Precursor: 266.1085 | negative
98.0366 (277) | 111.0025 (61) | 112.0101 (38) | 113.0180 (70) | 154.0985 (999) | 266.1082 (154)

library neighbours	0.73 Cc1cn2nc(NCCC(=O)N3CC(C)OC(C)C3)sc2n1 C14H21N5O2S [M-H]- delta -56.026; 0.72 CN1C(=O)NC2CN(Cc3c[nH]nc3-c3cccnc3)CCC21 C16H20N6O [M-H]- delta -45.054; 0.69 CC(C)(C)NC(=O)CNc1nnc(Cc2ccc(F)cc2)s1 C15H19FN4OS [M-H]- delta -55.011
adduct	[M-H]-
candidate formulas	C11H23ClNO2P (+1.1 ppm), C11H17N5OS (+1.5 ppm), C6H12F3N9 (-3.7 ppm), C10H22ClN3OS (-5.4 ppm); 16 CHNOPSFCl formulas within 10 ppm
formula	C11H17N5OS
smiles	Cc1cn2nc(NCC(=O)NC(C)(C)C)sc2n1
instrument	Bruker timsTOF Pro 2
collision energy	20/40/60 eV combined
ccs	167.7
